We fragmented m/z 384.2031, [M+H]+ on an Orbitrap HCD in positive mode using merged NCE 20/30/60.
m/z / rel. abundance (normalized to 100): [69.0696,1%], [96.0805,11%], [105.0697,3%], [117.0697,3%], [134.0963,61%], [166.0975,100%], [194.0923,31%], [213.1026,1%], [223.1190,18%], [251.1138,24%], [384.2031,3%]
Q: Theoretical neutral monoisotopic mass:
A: 383.1957
Q: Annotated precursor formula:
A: C20H26N5O3+
Q: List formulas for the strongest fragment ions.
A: 251.1138 C11H15N4O3+, 223.1190 C10H15N4O2+, 194.0923 C9H12N3O2+, 166.0975 C8H12N3O+, 134.0963 C9H12N+
Q: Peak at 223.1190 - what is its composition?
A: C10H15N4O2+
Q: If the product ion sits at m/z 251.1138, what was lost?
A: C9H11N
Q: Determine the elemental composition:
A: C20H25N5O3
Q: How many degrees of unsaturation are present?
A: 11
Q: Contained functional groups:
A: amide; benzene ring
Q: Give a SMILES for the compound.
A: O=C(Cn1nc2n(c1=O)CCCCC2)NCC(=O)N1CCc2ccccc2C1
